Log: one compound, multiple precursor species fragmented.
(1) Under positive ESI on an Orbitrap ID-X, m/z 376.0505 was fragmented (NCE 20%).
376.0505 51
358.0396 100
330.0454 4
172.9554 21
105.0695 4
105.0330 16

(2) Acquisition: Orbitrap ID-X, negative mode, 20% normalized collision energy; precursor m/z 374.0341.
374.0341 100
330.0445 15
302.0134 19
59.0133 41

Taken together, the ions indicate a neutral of 375.0432 from 376.0505 as [M+H]+; 375.0414 from 374.0341 as [M-H]-.
FORMULA: C19H15Cl2NO3
FRAGMENTS: from the [M-H]- precursor, 330.0445 C18H14Cl2NO-, 302.0134 C16H10Cl2NO-, 59.0133 C2H3O2-
SMILES: O=C(O)CCCc1nc(-c2ccc(Cl)c(Cl)c2)c(-c2ccccc2)o1
